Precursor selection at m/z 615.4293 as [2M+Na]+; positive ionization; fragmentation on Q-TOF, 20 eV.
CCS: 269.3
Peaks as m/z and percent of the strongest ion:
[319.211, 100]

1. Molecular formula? C15H28N4O2
2. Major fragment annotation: 319.211 C15H28N4NaO2+
